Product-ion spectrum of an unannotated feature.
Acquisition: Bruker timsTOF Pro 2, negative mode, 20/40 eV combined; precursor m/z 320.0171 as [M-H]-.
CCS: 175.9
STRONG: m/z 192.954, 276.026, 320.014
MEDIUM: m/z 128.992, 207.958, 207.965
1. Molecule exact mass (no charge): 321.0238
2. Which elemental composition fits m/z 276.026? C11H12ClFNO2S-
3. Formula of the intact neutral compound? C12H13ClFNO4S
4. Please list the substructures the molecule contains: carboxylic acid; sulfonamide; benzene ring; piperidine; aryl fluoride; aryl chloride
5. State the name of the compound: 1-(3-chloro-4-fluorobenzenesulfonyl)piperidine-4-carboxylic acid
6. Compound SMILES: O=C(O)C1CCN(S(=O)(=O)c2ccc(F)c(Cl)c2)CC1
